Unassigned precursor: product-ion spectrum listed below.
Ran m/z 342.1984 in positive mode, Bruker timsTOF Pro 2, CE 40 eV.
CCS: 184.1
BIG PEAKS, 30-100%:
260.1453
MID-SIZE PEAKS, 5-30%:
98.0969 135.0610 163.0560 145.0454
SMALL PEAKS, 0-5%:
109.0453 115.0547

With [M+H]+ as the ion type, we get M = 342.1984 - 1.0073 = 341.1911.
The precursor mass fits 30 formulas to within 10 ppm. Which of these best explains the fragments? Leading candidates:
C20H24FN3O +2.3 ppm, 100%
C12H23N9O3 -3.7 ppm, 90%
C13H21F2N9 +6.8 ppm, 91%
C15H27N5O2S +7.6 ppm, 91%
C20H24FN3O accounts for the largest share of fragment intensity and is selected (+2.3 ppm, RDBE 10).
Main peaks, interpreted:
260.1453 C16H19FNO+, loss of C4H6N2
163.0560 C10H8FO+, loss of C10H17N3
145.0454 C10H6F+, loss of C10H19N3O
135.0610 C9H8F+, loss of C11H17N3O
98.0969 C6H12N+, loss of C14H13FN2O
Substructures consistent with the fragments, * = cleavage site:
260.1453 *CC1CCCCN1C(=O)C1CC1c1ccccc1F
163.0560 *C(=O)C1CC1c1ccccc1F
135.0610 *C1CC1c1ccccc1F
98.0969 *CC1CCCCN1*
Formula C20H24FN3O - structure Cc1cnn(CC2CCCCN2C(=O)C2CC2c2ccccc2F)c1.
